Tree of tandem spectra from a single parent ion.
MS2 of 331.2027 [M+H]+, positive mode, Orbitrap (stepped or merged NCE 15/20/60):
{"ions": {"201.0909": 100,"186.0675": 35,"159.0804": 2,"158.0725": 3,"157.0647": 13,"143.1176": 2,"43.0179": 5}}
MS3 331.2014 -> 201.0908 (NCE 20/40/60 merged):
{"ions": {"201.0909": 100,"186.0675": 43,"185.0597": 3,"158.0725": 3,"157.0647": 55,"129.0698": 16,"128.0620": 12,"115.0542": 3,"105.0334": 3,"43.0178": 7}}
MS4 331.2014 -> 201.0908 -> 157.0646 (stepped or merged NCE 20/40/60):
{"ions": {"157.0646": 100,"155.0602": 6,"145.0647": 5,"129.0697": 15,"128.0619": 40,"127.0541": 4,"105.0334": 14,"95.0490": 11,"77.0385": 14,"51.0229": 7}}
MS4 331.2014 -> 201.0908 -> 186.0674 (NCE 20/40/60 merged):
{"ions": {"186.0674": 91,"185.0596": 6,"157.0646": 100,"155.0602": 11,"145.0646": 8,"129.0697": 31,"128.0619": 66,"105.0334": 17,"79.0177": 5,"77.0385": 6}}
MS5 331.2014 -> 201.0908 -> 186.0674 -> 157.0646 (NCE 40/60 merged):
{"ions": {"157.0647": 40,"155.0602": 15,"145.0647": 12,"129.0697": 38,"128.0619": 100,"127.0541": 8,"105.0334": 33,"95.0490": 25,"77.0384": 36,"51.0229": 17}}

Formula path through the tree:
C19H27N2O3+ -(C6H14N2O)-> C13H13O2+ -(C2H4O)-> C11H9O+
C19H27N2O3+ -(C6H14N2O)-> C13H13O2+ -(CH3)-> C12H10O2+ -(CHO)-> C11H9O+
From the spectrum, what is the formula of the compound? C19H26N2O3. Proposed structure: CC(O)c1ccc(-c2ccc(CNCCN3CCOCC3)o2)cc1.
